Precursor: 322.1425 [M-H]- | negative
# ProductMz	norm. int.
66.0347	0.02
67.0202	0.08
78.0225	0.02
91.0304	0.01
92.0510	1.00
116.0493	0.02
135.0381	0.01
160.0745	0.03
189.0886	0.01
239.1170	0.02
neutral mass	323.1495
formula	C16H17N7O
fragments	92.0510 C6H6N-, 67.0202 C4H3O-
smiles	n12nnnc1ccc(N1CCCC(C(=O)Nc3ccccc3)C1)n2
name	N-phenyl-1-{[1,2,3,4]tetrazolo[1,5-b]pyridazin-6-yl}piperidine-3-carboxamide
instrument	Bruker timsTOF Pro 2
collision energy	40 eV
ccs	181.9
